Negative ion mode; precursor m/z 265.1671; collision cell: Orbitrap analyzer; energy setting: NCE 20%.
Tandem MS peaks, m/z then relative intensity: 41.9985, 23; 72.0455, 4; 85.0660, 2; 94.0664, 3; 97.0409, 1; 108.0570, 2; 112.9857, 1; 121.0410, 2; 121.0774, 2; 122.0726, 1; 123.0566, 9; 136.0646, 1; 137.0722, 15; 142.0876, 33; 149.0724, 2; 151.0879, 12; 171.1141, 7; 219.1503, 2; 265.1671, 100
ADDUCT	[M-H]-
FORMULA	C13H22N4O2
GROUPS	amide; alcohol
SMILES	CC(C)CC(O)CNC(=O)Cn1cc(C2CC2)nn1
